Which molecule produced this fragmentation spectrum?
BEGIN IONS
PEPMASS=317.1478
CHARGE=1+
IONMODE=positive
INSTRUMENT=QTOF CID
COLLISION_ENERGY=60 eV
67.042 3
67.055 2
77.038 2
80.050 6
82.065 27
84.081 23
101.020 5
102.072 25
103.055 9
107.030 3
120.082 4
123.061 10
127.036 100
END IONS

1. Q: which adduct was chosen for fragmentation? [M+H]+
2. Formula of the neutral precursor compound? C15H19F3N2O2
3. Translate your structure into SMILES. OCC1CC(F)CN1C(=O)NC(CC)c1ccc(F)cc1F
